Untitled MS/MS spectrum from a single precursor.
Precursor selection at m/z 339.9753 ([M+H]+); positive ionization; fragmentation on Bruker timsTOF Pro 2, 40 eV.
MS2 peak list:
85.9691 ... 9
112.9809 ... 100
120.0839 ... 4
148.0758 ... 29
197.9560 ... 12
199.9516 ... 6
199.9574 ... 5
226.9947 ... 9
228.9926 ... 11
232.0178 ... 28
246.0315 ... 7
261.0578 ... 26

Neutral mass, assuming [M+H]+: 339.9753 - 1.0073 = 338.9680 Da.
Allowing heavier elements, C12H10BrN3O2S fits at +0.9 ppm (RDBE 9).
Explaining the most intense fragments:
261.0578 C12H11N3O2S+, loss of a bromine radical (Br)
232.0178 C10H6N3O2S+, loss of C2H5Br
197.9560 C7H5BrNO+, loss of C5H6N2OS
148.0758 C9H10NO+, loss of C3HBrN2OS
112.9809 C3HN2OS+, loss of C9H10BrNO
The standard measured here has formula C12H10BrN3O2S and structure CC1CN(C(=O)c2cnsn2)c2cc(Br)ccc2O1.
